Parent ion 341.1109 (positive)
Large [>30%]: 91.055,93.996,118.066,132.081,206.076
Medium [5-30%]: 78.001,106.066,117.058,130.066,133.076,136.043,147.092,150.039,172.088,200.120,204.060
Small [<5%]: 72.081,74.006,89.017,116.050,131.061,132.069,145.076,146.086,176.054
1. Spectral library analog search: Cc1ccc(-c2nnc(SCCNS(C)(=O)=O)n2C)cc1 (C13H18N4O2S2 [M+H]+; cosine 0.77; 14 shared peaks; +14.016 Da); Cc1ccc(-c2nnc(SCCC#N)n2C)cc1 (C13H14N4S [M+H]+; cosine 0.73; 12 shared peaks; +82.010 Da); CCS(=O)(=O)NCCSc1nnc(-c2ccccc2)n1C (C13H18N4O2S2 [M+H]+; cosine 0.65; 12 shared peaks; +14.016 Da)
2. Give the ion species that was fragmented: [M+H]+
3. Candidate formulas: C14H20N4O2S2 (+2.5 ppm), C13H16F4N2O4 (-2.9 ppm), C22H13FN2O (+7.2 ppm), C14H14F6N2O (+7.6 ppm); 88 CHNOPSFCl formulas within 10 ppm
4. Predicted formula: C14H20N4O2S2
5. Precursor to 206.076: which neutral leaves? C4H9NO2S
6. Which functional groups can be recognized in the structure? sulfonamide; thioether; benzene ring
7. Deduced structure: S(=O)(=O)(CCCSc1nnc(-c2ccc(C)cc2)n1C)NC
8. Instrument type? Bruker timsTOF Pro 2
9. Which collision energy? 60 eV
10. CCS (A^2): 180.2
